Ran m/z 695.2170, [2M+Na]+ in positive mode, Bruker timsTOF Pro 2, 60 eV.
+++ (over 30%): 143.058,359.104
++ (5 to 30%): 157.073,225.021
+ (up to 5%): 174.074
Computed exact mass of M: 336.1144
Formula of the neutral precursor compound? C16H20N2O4S
What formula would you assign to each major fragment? 359.104 C16H20N2NaO4S+, 225.021 C10H9O4S+, 143.058 C7H8N2Na+
SMILES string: COc1cccc(OC)c1S(=O)(=O)N(C)C(C)c1ccccn1
Title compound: 2,6-dimethoxy-N-methyl-N-[1-(pyridin-2-yl)ethyl]benzene-1-sulfonamide
